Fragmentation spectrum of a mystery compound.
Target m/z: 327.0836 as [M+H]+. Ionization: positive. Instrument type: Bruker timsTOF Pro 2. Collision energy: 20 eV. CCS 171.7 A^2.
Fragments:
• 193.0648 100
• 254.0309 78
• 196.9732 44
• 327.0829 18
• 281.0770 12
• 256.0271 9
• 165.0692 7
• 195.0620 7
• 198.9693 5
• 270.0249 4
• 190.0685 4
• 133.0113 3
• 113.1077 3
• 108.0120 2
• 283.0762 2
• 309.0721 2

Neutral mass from [M+H]+: 327.0836 - 1.0073 = 326.0763 Da.
With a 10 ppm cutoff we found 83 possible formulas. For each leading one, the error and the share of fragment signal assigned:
C12H12F2N6OS +0.6 ppm, 93%
C8H17F3N2O6S +1.2 ppm, 92%
C14H18N2O3S2 +1.3 ppm, 94%
C10H14F3N4O3P +2.3 ppm, 93%
Tied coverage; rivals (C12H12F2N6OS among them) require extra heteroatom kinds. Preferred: C14H18N2O3S2, +1.3 ppm, RDBE 7.
Explained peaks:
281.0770 C13H17N2OS2+, loss of CH2O2
270.0249 C11H12NO3S2+, loss of C3H7N
254.0309 C11H12NO2S2+, loss of C3H7NO
196.9732 C8H5O2S2+, loss of C6H14N2O
165.0692 C5H13N2O2S+, loss of C9H6OS
We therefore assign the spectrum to CCC(NS(=O)(=O)c1cc2ccccc2s1)C(=O)N(C)C, a compound of formula C14H18N2O3S2.
